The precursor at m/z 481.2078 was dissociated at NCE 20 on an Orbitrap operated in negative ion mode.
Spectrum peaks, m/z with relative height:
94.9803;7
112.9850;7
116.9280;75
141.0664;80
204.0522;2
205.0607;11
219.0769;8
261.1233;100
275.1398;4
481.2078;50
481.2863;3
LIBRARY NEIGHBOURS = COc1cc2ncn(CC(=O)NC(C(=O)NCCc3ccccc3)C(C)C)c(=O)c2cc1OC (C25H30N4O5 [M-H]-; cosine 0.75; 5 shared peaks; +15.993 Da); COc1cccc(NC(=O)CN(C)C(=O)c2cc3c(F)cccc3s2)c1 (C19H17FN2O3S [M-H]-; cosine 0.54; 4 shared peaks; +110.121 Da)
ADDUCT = [M-H]-
FORMULA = C25H30N4O6
PRECURSOR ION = C25H29N4O6-
FRAGMENTS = 275.1398 C15H19N2O3-; 261.1233 C14H17N2O3-; 219.0769 C11H11N2O3-; 141.0664 C6H9N2O2-
RDBE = 13
SMILES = COc1cc2ncn(CC(=O)NC(C(=O)NCCc3ccc(O)cc3)C(C)C)c(=O)c2cc1OC
